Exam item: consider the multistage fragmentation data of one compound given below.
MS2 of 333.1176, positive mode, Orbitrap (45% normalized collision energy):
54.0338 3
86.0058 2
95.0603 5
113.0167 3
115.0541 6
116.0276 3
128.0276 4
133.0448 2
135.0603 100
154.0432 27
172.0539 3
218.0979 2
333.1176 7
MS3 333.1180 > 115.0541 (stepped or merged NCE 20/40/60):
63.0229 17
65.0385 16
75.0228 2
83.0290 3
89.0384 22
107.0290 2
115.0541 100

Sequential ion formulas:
C16H18FN4OS+ -(C7H11FN4OS)-> C9H7+
Which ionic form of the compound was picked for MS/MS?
[M+H]+
Molecular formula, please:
C16H17FN4OS
Structure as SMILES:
c1cc(F)ccc1C1(C(=O)NC2CN(c3nnc(C)s3)C2)CC1
